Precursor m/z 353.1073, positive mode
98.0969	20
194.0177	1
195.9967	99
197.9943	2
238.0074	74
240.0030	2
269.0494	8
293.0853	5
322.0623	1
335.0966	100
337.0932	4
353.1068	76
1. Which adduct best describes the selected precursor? [M+H]+
2. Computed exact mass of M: 352.0990
3. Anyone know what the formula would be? C17H18ClFN2O3
4. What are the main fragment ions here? 335.0966 C17H17ClFN2O2+; 269.0494 C12H11ClFN2O2+; 238.0074 C11H6ClFNO2+; 195.9967 C9H4ClFNO+; 98.0969 C6H12N+
5. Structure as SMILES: Cc1onc(-c2c(F)cccc2Cl)c1C(=O)N(C)C1CCCC1O
6. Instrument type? Bruker timsTOF Pro 2
7. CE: 20 eV
8. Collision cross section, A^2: 172.8
